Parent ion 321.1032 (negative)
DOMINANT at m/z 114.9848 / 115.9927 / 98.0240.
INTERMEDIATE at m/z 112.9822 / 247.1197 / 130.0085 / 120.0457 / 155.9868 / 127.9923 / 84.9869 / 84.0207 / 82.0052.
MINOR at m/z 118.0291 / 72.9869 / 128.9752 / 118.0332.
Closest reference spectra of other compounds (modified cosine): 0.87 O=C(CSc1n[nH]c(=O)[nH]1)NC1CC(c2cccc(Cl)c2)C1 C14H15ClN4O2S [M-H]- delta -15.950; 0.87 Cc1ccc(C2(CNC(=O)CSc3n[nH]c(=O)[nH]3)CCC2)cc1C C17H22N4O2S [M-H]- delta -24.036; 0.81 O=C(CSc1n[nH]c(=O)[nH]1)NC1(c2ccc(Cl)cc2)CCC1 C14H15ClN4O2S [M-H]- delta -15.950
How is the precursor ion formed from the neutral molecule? [M-H]-
State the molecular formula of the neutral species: C14H18N4O3S
Functional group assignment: amide; thioether; benzene ring
Structure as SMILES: CC(C)Oc1ccc(CNC(=O)CSc2n[nH]c(=O)[nH]2)cc1
Instrument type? Bruker timsTOF Pro 2
CE: 40 eV
CCS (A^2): 178.5
